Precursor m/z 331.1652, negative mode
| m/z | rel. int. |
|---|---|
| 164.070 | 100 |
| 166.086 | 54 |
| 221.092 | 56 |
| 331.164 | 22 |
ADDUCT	[M-H]-
FORMULA	C18H24N2O4
FRAGMENTS	221.092 C11H13N2O3-; 166.086 C9H12NO2-; 164.070 C9H10NO2-
GROUPS	ester, amide, methoxy, benzene ring
SMILES	COC(=O)c1ccc(NC(=O)CNC(=O)C2CCCCC2)c(C)c1
INSTRUMENT	Orbitrap ID-X
COLLISION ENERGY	NCE 30
